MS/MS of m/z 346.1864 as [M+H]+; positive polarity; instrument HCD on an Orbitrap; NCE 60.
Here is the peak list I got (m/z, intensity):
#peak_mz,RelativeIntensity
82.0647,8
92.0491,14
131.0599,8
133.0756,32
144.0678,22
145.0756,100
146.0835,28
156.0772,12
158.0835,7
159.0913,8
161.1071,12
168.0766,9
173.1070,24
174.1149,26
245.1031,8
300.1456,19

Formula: C17H23N5O3
Smiles: COc1cc(OC)nc(NCc2ccnc(N3CCCC(O)C3)c2)n1
